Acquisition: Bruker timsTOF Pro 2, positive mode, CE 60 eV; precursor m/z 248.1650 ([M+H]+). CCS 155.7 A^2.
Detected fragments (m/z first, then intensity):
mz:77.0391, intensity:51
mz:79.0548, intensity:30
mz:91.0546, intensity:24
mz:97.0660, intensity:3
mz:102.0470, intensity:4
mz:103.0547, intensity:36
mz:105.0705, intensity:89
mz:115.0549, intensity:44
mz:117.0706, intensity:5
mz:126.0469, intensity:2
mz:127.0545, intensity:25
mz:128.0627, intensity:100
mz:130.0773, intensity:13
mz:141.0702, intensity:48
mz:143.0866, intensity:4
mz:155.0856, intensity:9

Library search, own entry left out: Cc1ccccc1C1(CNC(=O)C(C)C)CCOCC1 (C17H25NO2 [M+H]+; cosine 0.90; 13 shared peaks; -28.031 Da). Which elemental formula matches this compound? C15H21NO2. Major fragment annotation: 141.0702 C11H9+; 128.0627 C10H8+; 127.0545 C10H7+; 115.0549 C9H7+; 105.0705 C8H9+; 103.0547 C8H7+; 79.0548 C6H7+; 77.0391 C6H5+. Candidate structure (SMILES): CC(=O)NCC1(c2ccccc2C)CCOCC1.
